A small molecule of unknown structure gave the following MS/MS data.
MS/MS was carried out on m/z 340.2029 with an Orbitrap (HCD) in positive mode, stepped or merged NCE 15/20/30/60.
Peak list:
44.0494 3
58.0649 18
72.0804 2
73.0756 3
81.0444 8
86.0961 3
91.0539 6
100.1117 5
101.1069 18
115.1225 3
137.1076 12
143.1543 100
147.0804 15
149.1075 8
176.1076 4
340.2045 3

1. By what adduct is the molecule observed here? [M+H]+
2. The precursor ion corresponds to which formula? C17H27FN3O3+
3. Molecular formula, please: C17H26FN3O3
4. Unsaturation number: 6
5. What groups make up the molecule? methoxy, tertiary amine, urea, benzene ring, aryl fluoride
6. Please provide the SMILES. COc1cc(F)c(NC(=O)N2CCCN(C(C)C)CC2)cc1OC
